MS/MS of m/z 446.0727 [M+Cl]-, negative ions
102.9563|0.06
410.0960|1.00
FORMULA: C16H21N5O4S2
NEUTRAL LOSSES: ClH (hydrogen chloride) to 410.0960
SMILES: O=C(Nc1cccc2nsnc12)C1CCN(S(=O)(=O)N2CCOCC2)CC1
NAME: N-(2,1,3-BENZOTHIADIAZOL-4-YL)-1-(MORPHOLINE-4-SULFONYL)PIPERIDINE-4-CARBOXAMIDE
INSTRUMENT: Orbitrap ID-X
COLLISION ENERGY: NCE 20
